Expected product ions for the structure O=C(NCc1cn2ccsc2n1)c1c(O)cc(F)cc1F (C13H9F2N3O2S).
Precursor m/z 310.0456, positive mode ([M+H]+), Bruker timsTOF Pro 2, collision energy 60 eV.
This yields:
strong (>30%): 111.001 137.017 [C6H5N2S+]
medium (5-30%): 110.006 157.010 [C7H3F2O2+]
weak (<5%): 101.020 [C5H3F2+]
CCS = 167.3
